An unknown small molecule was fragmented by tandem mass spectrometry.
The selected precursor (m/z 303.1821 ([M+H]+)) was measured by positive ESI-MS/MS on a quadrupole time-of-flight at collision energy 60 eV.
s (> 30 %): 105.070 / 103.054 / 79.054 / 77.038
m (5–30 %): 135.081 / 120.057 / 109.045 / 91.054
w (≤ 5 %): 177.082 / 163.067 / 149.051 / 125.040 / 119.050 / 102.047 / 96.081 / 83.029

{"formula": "C16H22N4O2", "smiles": "COc1ccccc1C(C)NC(=O)CNCCn1cccn1"}
